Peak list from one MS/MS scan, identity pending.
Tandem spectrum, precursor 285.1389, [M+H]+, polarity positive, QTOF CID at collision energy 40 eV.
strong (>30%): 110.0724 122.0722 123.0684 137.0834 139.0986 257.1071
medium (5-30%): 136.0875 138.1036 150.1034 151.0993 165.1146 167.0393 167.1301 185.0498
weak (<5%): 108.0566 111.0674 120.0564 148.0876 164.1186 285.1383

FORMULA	C12H20N4O2S
SMILES	C=CCCS(=O)(=O)NCc1nnc(C2CCC2)n1C
